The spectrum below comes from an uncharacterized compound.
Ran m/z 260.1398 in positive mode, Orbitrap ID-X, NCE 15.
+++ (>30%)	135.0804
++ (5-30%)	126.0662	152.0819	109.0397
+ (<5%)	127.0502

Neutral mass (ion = [M+H]+): 260.1398 - 1.0073 = 259.1325 Da.
We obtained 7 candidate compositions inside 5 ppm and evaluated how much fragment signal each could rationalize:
C6H19ClFN7O +0.6 ppm, 75%
C14H17N3O2 +1.7 ppm, 100%
C11H18FN3O3 -2.7 ppm, 100%
C11H21ClF3N +4.1 ppm, 70%
Equal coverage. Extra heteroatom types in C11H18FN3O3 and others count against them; C14H17N3O2 stands (+1.7 ppm, RDBE 8).
Peak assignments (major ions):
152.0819 C7H10N3O+, loss of C7H8O
135.0804 C9H11O+, loss of C5H7N3O
126.0662 C5H8N3O+, loss of C9H10O
109.0397 C5H5N2O+, loss of C9H13NO
Cleaved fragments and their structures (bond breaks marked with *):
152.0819 *C(C)NC(=O)c1ccn(C)n1
135.0804 *C(C)c1ccc(OC)cc1
126.0662 *NC(=O)c1ccn(C)n1
109.0397 *C(=O)c1ccn(C)n1
Structure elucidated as COc1ccc(C(C)NC(=O)c2ccn(C)n2)cc1; its formula is C14H17N3O2.
